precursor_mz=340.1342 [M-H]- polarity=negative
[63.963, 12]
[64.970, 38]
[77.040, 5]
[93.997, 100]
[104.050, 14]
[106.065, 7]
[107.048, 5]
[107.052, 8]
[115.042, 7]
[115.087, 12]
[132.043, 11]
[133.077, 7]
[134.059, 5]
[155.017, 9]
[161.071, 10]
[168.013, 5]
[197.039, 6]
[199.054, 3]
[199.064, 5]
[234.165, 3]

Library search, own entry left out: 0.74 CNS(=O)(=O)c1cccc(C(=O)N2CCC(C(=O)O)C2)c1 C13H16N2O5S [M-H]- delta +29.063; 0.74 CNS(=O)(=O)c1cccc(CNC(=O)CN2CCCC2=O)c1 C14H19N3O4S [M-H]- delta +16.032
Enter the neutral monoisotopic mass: 341.1409
Formulas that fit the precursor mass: C13H17F2N7O2 (+0.9 ppm), C15H23N3O4S (+1.6 ppm), C14H25ClFNO5 (+2.8 ppm), C12H21F6NO3 (-3.2 ppm), C16H24NO5P (+6.6 ppm); 52 CHNOPSFCl formulas within 10 ppm
What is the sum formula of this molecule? C15H23N3O4S
Which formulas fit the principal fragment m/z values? 197.039 C8H9N2O2S-, 155.017 C7H7O2S-, 115.087 C5H11N2O-, 106.065 C7H8N-, 104.050 C7H6N-, 93.997 CH4NO2S-, 64.970 HO2S-, 63.963 O2S-
Candidate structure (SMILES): CNS(=O)(=O)c1cccc(CNC(=O)C(NC(C)=O)C(C)C)c1
Instrument: Bruker timsTOF Pro 2
Collision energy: 60 eV
Collision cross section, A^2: 175.3
